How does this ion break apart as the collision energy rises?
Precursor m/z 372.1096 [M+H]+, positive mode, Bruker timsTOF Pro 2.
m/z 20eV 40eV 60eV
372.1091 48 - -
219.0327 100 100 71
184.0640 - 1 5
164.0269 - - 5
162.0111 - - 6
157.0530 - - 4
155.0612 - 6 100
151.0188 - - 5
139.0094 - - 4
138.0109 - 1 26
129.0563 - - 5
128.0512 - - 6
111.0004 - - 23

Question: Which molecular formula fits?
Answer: C17H17ClF3N3O
Question: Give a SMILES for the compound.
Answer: Cc1cn(-c2ccccc2Cl)nc1C(=O)N1CCCC(C(F)(F)F)C1
Question: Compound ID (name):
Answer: 1-[1-(2-chlorophenyl)-4-methyl-1H-pyrazole-3-carbonyl]-3-(trifluoromethyl)piperidine
